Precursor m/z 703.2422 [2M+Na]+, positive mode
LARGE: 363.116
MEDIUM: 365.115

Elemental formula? C16H21FN2O3S
Instrument: Bruker timsTOF Pro 2
Collision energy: 20 eV
Collision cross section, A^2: 249.4
